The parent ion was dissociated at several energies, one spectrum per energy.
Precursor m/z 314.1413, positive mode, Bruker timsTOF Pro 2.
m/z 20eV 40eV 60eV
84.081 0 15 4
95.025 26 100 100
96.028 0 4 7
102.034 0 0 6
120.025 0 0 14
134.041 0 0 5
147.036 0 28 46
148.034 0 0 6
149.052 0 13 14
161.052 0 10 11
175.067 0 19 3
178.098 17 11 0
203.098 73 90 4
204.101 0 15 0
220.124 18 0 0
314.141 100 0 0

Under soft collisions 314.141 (C16H17FN5O+) leads; under hard collisions 95.025 (C4H3N2O+) leads.
ADDUCT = [M+H]+
FORMULA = C16H16FN5O
SMILES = N#Cc1ccc(N2CCCC(NC(=O)c3cn[nH]c3)C2)c(F)c1
